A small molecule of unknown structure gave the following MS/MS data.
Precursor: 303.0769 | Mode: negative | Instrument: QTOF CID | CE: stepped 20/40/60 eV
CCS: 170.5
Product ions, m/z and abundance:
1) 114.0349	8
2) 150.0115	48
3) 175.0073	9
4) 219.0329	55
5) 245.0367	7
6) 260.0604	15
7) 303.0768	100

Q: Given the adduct [M-H]-, what is the neutral mass? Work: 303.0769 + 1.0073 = 304.0842 Da.
formula_candidates=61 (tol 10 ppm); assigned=C13H13ClN6O; error=+0.8 ppm; rdbe=10
With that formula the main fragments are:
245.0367 C10H6ClN6-, loss of C3H6O
219.0329 C11H8ClN2O-, loss of C2H4N4
175.0073 C9H4ClN2-, loss of C4H8N4O
150.0115 C8H5ClN-, loss of C5H7N5O
114.0349 C8H4N-, loss of C5H8ClN5O
Fragmentation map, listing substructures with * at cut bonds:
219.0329 *C(C)NC(=O)c1cc2ccc(Cl)cc2[nH]1
150.0115 *c1cc2ccc(Cl)cc2[nH]1
114.0349 *c1ccc2cc(*)[nH]c2c1
Final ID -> CC(NC(=O)c1cc2ccc(Cl)cc2[nH]1)c1nnnn1C | C13H13ClN6O
